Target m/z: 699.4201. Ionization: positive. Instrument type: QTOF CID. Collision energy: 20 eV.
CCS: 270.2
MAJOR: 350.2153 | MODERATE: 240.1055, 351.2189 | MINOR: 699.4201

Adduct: [2M+H]+
Formula: C20H31NO2S
Fragments: 350.2153 C20H32NO2S+, 240.1055 C12H18NO2S+
Groups: aniline nitrogen; benzene ring; long alkyl chain
Smiles: O=S(Cc1cccc(NC2CCCCCCC2)c1)C1CCOCC1
